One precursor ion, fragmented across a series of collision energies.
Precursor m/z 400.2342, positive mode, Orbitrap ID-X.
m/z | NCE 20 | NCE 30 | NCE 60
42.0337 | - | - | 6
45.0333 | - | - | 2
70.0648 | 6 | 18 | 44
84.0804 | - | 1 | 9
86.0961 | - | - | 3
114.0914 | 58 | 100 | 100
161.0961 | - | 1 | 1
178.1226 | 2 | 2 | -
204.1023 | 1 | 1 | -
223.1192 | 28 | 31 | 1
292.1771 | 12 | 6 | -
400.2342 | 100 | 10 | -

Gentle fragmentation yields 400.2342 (C21H30N5O3+) as the main ion, while stronger fragmentation makes 114.0914 (C6H12NO+) the main ion.
What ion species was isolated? [M+H]+
Which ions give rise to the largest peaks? 292.1771 C14H22N5O2+, 223.1192 C10H15N4O2+, 114.0914 C6H12NO+, 70.0648 C4H8N+
From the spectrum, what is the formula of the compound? C21H29N5O3
What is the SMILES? COc1ccc(C2CCCN2C(=O)Nc2cnn(CCN3CCOCC3)c2)cc1
